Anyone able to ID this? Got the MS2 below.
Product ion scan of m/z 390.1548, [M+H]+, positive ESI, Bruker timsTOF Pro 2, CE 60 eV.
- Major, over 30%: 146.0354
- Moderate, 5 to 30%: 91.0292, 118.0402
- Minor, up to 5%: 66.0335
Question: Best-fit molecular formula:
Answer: C19H18F3N5O
Question: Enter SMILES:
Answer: O=C(c1cnn2cccnc12)N1CCN(Cc2cccc(C(F)(F)F)c2)CC1
